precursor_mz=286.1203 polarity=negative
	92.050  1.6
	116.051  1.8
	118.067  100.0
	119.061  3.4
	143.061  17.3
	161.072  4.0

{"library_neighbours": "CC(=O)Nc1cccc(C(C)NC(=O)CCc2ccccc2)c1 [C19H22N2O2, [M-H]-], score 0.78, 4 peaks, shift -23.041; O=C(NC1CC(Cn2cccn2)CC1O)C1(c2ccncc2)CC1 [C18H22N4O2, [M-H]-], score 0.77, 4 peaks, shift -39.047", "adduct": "[M-H]-", "formula": "C15H17N3O3", "fragments": "161.072 C9H9N2O-; 143.061 C9H7N2-; 119.061 C7H7N2-; 118.067 C8H8N-", "smiles": "CC1CC1C(=O)Nc1ccc(C2CC(=O)NC(=O)N2)cc1", "instrument": "Bruker timsTOF Pro 2", "collision_energy": "60 eV", "ccs": "175.0"}
